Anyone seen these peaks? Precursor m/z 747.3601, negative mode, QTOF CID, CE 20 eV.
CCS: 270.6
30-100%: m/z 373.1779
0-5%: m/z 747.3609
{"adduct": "[2M-H]-", "formula": "C20H26N2O5", "fragments": "373.1779 C20H25N2O5-"}
